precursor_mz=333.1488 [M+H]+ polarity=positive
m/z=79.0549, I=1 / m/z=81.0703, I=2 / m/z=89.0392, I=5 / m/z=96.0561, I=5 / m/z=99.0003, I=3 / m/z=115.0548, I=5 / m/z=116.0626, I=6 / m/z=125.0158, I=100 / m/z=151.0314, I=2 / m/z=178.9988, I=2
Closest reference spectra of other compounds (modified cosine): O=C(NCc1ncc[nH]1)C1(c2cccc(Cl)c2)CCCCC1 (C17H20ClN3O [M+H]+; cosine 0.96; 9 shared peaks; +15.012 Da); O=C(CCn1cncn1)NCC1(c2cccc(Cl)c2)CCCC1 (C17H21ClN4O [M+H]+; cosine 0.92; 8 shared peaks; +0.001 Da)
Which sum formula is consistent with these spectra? C17H21ClN4O
Give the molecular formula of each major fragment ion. 125.0158 C7H6Cl+, 116.0626 C9H8+, 89.0392 C7H5+
Give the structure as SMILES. C(C)(NC(=O)C1(c2cccc(Cl)c2)CCCCC1)c1nc[nH]n1
Instrument: Bruker timsTOF Pro 2
CE: 60 eV
Collision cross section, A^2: 181.3
